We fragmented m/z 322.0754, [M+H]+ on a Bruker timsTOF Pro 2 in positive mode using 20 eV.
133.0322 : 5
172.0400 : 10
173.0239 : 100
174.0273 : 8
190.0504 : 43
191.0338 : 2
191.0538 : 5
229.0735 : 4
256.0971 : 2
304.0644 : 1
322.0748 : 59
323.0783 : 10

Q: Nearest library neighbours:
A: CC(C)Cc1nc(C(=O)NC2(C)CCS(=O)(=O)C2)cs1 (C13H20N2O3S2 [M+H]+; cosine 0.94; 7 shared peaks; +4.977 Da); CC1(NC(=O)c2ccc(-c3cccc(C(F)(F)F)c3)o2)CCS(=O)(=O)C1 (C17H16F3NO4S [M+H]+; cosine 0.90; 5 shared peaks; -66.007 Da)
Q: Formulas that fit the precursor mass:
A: C11H11F4N5S (+3.1 ppm), C15H15NO5S (+3.2 ppm), C8H10ClF2N9O (+5.1 ppm), C9H18Cl2FN3O4 (+7.1 ppm), C7H18Cl2FN7S (-7.6 ppm); 66 CHNOPSFCl formulas within 10 ppm
Q: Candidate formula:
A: C15H15NO5S
Q: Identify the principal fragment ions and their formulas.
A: 229.0735 C13H11NO3+; 190.0504 C10H8NO3+; 173.0239 C10H5O3+; 172.0400 C10H6NO2+; 133.0322 C5H9O2S+
Q: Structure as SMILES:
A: CC1(NC(=O)c2cc3ccccc3oc2=O)CCS(=O)(=O)C1
